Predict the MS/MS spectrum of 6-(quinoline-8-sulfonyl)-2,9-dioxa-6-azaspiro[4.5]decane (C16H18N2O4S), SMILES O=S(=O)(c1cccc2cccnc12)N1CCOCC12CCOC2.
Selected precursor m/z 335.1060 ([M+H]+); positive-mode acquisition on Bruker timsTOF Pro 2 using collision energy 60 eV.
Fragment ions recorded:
75.0234:0.02; 77.0398:0.05; 83.0497:0.06; 101.0390:0.16; 128.0502:1.00; 148.0219:0.02; 160.0227:0.02; 176.0176:0.03
Collision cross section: 165.8
